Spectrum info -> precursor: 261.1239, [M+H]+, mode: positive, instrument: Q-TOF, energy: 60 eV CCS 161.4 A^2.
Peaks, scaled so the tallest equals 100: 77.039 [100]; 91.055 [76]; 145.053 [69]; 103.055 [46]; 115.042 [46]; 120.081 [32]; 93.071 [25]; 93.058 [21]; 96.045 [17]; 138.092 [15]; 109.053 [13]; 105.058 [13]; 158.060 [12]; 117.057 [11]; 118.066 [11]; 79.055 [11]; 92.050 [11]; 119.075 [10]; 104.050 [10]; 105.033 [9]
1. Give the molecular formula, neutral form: C14H16N2O3
2. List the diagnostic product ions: 91.055 = benzyl/tropylium, 77.039 = phenyl
3. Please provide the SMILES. c1(CC(=O)Nc2cc(CC)ccc2O)cc(C)on1
